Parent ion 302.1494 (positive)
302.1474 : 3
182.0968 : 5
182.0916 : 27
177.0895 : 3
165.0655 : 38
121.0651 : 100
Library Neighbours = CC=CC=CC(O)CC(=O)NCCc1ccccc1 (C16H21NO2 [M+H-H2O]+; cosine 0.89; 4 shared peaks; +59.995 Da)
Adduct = [M+H]+
Candidate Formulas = C16H19N3O3 (-1.7 ppm), C8H21ClFN7O2 (-2.7 ppm), C15H24ClNO3 (-7.8 ppm), C8H20FN5O6 (+7.8 ppm), C10H21F2N3O5 (-9.3 ppm); 28 CHNOPSFCl formulas within 10 ppm
Formula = C16H19N3O3
Precursor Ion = C16H20N3O3+
Fragments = 182.0916 C8H12N3O2+, 165.0655 C8H9N2O2+, 121.0651 C8H9O+
Name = 3-(oxolan-3-yl)-N-(4,5,6,7-tetrahydro-1-benzofuran-4-yl)-1H-pyrazole-4-carboxamide
Smiles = O=C(NC1CCCc2occc21)c1c[nH]nc1C1CCOC1
Instrument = Bruker timsTOF Pro 2
Collision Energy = 20 eV
Ccs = 171.2
